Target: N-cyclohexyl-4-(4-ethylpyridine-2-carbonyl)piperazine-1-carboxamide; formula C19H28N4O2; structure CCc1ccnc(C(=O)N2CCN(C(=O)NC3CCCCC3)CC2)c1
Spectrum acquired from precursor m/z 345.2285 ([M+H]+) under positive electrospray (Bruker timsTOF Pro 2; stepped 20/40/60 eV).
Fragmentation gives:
```text
    [77.0388,2] <C6H5+>
    [79.0545,3] <C6H7+>
    [106.0655,36] <C7H8N+>
    [124.0766,2] <C7H10NO+>
    [133.0766,15] <C8H9N2+>
    [177.1032,57] <C10H13N2O+>
    [202.1343,9] <C12H16N3+>
    [220.1459,100] <C12H18N3O+>
    [246.1248,3] <C13H16N3O2+>
    [345.2296,19] <C19H29N4O2+>
```
CCS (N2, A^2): 186.5
